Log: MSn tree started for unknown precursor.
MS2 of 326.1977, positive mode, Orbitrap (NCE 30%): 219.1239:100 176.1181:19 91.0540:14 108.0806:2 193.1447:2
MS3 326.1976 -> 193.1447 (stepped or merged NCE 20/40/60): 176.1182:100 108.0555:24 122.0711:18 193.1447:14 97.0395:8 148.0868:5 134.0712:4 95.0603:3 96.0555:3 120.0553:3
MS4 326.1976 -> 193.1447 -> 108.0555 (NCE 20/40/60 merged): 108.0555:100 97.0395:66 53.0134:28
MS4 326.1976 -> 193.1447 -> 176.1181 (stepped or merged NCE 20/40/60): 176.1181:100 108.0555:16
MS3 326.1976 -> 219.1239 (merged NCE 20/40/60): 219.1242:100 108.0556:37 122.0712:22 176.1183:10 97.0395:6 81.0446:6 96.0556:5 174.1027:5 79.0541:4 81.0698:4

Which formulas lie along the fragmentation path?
C18H24N5O+ -(C8H7NO)-> C10H17N4+ -(C5H11N)-> C5H6N3+
C18H24N5O+ -(C8H7NO)-> C10H17N4+ -(H3N)-> C10H14N3+
C18H24N5O+ -(C7H9N)-> C11H15N4O+
Precursor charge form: [M+H]+
MolecularFormula: C18H23N5O
Output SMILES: O=C(NCc1ccccc1)NCC1CCN(c2ncccn2)CC1
